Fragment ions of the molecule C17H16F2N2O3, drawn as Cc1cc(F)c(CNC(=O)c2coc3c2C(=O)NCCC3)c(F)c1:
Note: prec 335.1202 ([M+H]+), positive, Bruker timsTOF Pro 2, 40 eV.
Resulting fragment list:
over 30%: 141.052 [C8H7F2+], 160.040, 178.051 [C9H8NO3+]
5 to 30%: 150.019 [C7H4NO3+]
CCS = 176.6
